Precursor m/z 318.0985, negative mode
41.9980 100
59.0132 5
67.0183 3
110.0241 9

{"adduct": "[M-H]-", "candidate_formulas": "C16H17NO6 (+0.6 ppm), C11H18ClN5O4 (+3.3 ppm), C17H18FNO2S (+4.9 ppm); 28 CHNOPSFCl formulas within 5 ppm", "formula": "C16H17NO6", "diagnostic_ions": "59.0132 = acetate or sugar cross-ring ion, 41.9980 = cyanate", "rdbe": "9", "smiles": "COc1ccc(C(CC(=O)O)NC(=O)c2ccco2)cc1OC", "instrument": "Orbitrap ID-X", "collision_energy": "NCE 60"}
